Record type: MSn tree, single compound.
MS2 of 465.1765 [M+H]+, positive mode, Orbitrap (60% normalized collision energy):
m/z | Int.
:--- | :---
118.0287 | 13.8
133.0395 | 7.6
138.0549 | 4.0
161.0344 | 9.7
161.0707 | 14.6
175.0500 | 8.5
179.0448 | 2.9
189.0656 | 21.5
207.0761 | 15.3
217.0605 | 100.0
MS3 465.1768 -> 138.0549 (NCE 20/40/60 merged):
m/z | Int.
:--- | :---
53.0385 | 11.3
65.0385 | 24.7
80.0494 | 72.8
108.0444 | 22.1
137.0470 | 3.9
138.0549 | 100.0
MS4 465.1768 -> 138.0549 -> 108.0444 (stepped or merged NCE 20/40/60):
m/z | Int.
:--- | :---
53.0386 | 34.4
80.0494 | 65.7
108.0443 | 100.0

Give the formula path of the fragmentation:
C24H25N4O6+ -(C17H17N3O4)-> C7H8NO2+ -(CH2O)-> C6H6NO+
Composition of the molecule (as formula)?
C24H24N4O6
Write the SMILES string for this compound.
CCn1c(=O)[nH]c2cc(C(=O)N3CCC(C(=O)Nc4ccc5c(c4)OCO5)CC3)ccc2c1=O
